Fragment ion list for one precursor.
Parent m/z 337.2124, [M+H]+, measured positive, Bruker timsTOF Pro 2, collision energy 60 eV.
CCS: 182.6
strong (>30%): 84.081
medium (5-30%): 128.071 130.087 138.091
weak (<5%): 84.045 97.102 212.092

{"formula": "C18H28N2O4", "smiles": "O=C(O)C1CCCCN1C(=O)C1CC(=O)N(C2CCCCCC2)C1"}
